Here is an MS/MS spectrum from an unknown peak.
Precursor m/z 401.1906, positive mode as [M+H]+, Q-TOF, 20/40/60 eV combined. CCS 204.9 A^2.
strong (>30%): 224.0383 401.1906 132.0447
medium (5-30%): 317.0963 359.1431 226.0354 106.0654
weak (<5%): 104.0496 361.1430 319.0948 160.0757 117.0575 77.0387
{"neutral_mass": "400.1821", "precursor_ion": "C22H29N2O3S+", "fragments": "132.0447 C8H6NO+, 106.0654 C7H8N+", "formula": "C22H28N2O3S", "rdbe": "10", "groups": "amide, aniline nitrogen, sulfonamide, benzene ring", "smiles": "CC(C)c1cccc(C(C)C)c1NC(=O)c1ccc(N2CCCS2(=O)=O)cc1"}
